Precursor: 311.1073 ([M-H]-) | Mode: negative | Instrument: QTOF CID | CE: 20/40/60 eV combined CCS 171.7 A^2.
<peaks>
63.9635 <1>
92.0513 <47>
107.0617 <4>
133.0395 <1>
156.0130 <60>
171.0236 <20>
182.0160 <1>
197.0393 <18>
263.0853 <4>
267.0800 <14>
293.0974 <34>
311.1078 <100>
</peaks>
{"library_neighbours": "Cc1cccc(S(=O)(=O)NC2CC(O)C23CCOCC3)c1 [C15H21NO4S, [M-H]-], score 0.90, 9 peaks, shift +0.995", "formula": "C14H20N2O4S", "neutral_losses": "H2O (water) to 293.0974", "rdbe": "6", "smiles": "S(=O)(=O)(NC1CC(O)C12CCOCC2)c1ccc(C)nc1"}
